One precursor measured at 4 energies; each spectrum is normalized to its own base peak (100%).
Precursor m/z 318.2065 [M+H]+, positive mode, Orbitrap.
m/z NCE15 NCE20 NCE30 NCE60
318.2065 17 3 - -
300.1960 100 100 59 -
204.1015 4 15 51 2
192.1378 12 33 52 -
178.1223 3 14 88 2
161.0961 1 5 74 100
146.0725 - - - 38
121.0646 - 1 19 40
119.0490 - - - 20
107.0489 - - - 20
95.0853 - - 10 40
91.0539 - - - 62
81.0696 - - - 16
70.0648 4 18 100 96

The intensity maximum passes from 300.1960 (C19H26NO2+) at low energy to 161.0961 (C11H13O+) at high energy.
{"fragments": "300.1960 C19H26NO2+, 204.1015 C12H14NO2+, 192.1378 C12H18NO+, 178.1223 C11H16NO+, 161.0961 C11H13O+, 146.0725 C10H10O+, 121.0646 C8H9O+, 119.0490 C8H7O+", "formula": "C19H27NO3", "smiles": "COc1ccccc1C1CCCN1C(=O)CC1(O)CCCCC1"}
